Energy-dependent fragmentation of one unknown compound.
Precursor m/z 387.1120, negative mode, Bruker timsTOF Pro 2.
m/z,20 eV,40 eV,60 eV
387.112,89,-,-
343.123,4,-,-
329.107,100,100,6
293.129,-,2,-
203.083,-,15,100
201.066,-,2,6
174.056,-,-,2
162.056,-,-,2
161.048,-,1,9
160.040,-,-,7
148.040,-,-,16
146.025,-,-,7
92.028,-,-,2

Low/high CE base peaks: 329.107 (C18H18ClN2O2-) / 203.083 (C11H11N2O2-).
What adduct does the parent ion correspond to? [M-H]-
What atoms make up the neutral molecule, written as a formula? C20H21ClN2O4
Assigned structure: O=C(O)COc1cccc(C(=O)N2CCN(Cc3ccccc3Cl)CC2)c1
